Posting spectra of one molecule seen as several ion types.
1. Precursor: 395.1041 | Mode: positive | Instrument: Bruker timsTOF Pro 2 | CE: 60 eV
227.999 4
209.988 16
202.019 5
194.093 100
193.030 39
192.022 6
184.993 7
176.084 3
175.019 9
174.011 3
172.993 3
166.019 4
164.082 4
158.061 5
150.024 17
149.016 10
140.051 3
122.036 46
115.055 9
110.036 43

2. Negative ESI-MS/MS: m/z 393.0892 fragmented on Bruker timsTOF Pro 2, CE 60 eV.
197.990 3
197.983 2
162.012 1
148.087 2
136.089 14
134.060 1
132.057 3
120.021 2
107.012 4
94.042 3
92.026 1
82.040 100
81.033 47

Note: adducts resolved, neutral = 394.0968 from 395.1041 as [M+H]+, 394.0965 from 393.0892 as [M-H]-.
Formula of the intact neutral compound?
C18H20Cl2N4O2
Key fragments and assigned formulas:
from the [M+H]+ precursor, 209.988 C10H6Cl2N+; 150.024 C9H7Cl+; 149.016 C9H6Cl+; 115.055 C9H7+; 110.036 C4H4N3O+
What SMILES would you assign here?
O=C(Nc1ccnn1CC1CCOC1)N1CCc2cc(Cl)cc(Cl)c2C1
